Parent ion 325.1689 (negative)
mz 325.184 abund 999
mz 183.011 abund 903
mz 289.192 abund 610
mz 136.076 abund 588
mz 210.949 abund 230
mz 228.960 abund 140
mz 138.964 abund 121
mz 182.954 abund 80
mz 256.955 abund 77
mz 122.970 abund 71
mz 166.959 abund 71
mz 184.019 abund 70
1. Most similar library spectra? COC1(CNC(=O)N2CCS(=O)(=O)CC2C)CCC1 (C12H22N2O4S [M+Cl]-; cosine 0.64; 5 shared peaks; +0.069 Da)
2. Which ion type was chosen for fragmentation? [M+Cl]-
3. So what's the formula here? C17H26N2O2
4. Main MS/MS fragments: 289.192 C17H25N2O2-, 136.076 C8H10NO-
5. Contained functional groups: amide; phenol; secondary amine; benzene ring; piperidine
6. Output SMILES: CCc1ccc(O)c(NC(=O)CC(C)C2CCCNC2)c1
7. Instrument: Orbitrap ID-X
8. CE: merged NCE 20/30/60
